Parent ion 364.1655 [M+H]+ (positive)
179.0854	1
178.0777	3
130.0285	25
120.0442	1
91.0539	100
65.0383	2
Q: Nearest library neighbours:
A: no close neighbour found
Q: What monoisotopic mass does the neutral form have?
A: 363.1583
Q: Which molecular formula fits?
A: C21H21N3O3
Q: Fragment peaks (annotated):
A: 130.0285 C8H4NO+; 91.0539 C7H7+
Q: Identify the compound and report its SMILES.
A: c1ccccc1Cn1nc(C(=O)N(C)C2CCOC2)c2ccccc2c1=O
Q: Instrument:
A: Orbitrap ID-X
Q: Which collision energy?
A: NCE 60
